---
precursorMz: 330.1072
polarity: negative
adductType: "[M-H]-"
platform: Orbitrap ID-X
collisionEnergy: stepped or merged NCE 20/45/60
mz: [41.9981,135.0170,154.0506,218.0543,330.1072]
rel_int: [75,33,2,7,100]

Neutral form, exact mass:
331.1144
Candidate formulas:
C14H16F3N3O3 (+0.3 ppm), C20H17N3S (+0.5 ppm), C10H15F2N9S (+1.7 ppm), C16H20ClF2NO2 (-1.8 ppm), C17H15F2N3O2 (+3.8 ppm); 29 CHNOPSFCl formulas within 5 ppm
Which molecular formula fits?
C14H16F3N3O3
Give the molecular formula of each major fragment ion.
218.0543 C8H7F3N3O-, 135.0170 C4H2F3N2-, 41.9981 CNO-
In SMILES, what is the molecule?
O=C(NCC1(C(=O)O)CCC1)c1cc(C(F)(F)F)nn1C1CC1
